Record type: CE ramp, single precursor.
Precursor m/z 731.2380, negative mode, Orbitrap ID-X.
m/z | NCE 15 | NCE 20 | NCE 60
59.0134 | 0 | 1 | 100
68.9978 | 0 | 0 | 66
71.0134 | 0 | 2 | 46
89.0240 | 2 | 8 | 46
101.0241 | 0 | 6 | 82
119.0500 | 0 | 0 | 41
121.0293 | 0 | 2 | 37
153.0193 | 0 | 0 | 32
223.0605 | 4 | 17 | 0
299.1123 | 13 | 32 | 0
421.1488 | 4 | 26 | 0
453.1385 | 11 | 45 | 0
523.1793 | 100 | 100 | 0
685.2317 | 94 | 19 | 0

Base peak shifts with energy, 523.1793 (C25H31O12-) first, then 59.0134 (C2H3O2-) at the top of the ramp.
Question: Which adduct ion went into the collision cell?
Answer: [M+HCOO]-
Question: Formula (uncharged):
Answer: C31H42O17
Question: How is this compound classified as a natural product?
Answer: Terpenoids > Monoterpenoids
Question: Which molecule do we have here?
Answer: Nuezhenide
Question: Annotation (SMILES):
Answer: CC=C1C(OC2OC(CO)C(O)C(O)C2O)OC=C(C(=O)OC)C1CC(=O)OCC1OC(OCCc2ccc(O)cc2)C(O)C(O)C1O
Question: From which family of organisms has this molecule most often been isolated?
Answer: Oleaceae
